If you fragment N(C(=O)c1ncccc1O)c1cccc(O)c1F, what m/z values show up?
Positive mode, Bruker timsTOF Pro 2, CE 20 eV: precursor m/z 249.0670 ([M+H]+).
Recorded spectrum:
249.0681:18%(C12H10FN2O3+)  231.0571:16%(C12H8FN2O2+)  140.0353:4%  128.0514:7%(C6H7FNO+)  122.0245:100%  112.0401:4%  94.0295:43%
